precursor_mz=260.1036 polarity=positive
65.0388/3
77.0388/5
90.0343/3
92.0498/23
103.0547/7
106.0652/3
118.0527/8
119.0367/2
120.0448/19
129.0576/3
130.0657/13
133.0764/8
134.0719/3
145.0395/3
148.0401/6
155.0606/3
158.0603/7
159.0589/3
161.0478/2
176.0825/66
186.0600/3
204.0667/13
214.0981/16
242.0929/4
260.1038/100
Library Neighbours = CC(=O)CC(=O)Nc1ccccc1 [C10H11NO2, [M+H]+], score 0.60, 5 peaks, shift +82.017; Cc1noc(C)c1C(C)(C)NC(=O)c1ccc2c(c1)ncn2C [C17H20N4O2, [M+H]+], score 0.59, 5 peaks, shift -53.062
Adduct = [M+H]+
Neutral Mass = 259.0957
Formula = C13H13N3O3
Fragments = 214.0981 C12H12N3O+, 176.0825 C9H10N3O+, 130.0657 C9H8N+, 120.0448 C7H6NO+, 92.0498 C6H6N+
Name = 1-hydroxy-N-[3-(5-methyl-1,3,4-oxadiazol-2-yl)phenyl]cyclopropane-1-carboxamide
Smiles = Cc1nnc(-c2cccc(NC(=O)C3(O)CC3)c2)o1
Instrument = Bruker timsTOF Pro 2
Collision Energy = 20/40/60 eV combined
Ccs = 162.3
